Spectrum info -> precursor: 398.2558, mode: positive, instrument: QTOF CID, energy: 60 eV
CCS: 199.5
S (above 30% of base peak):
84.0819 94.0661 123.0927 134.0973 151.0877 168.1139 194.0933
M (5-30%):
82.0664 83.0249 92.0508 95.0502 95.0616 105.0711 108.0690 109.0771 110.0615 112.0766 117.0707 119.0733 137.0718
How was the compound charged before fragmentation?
[M+H]+
What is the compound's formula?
C22H31N5O2
Connectivity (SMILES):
Cc1noc(C2CCN(C(=O)NCC(C)(C)N3CCc4ccccc4C3)CC2)n1
